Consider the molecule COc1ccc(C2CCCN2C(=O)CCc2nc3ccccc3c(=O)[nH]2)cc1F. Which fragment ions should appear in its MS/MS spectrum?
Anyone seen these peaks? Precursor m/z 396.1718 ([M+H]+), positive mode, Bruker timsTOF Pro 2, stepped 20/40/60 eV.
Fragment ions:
(120.0449,2)
(130.0655,4)
(132.0448,4)
(155.0607,3)
(173.0714,65)
(179.0871,13)
(196.1135,27)
(201.0667,100)
(396.1721,22)
